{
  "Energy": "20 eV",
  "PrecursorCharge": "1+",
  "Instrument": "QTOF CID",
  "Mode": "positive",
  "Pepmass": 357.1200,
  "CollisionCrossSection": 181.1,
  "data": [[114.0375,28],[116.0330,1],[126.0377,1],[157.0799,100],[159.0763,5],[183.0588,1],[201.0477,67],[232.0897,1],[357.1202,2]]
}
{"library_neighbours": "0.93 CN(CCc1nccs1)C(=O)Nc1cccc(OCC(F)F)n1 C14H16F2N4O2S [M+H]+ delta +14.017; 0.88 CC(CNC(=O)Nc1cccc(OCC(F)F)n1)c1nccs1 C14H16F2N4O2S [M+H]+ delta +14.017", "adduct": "[M+H]+", "formula": "C15H18F2N4O2S", "smiles": "c1(OCC(F)F)cccc(NC(=O)N(C)CCc2ncc(C)s2)n1"}
